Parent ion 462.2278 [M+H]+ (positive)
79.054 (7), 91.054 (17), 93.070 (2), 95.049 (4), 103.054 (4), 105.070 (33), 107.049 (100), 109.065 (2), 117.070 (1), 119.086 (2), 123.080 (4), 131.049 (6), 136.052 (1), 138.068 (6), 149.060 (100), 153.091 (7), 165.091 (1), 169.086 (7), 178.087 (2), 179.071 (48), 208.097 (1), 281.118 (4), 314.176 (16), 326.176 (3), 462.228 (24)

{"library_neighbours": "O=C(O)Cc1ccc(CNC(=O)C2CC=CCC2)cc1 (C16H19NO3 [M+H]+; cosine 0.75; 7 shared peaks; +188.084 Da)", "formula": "C28H31NO5", "fragments": "314.176 C19H24NO3+, 179.071 C10H11O3+, 153.091 C9H13O2+, 149.060 C9H9O2+, 107.049 C7H7O+, 105.070 C8H9+, 91.054 C7H7+, 79.054 C6H7+", "smiles": "COc1cc(C(=O)N(CCCc2ccccc2)Cc2ccc(CC(=O)O)cc2)cc(OC)c1C", "instrument": "Orbitrap ID-X", "collision_energy": "stepped or merged NCE 20/30/60"}
